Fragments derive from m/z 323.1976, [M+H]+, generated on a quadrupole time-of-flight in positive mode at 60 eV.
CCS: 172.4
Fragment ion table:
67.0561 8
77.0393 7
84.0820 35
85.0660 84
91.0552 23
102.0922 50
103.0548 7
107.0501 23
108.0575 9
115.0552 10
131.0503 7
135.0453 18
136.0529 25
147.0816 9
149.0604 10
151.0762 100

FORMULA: C17H26N2O4
GROUPS: methoxy; urea; benzene ring
SMILES: COc1ccc(CCCNC(=O)NCC2CCCO2)cc1OC
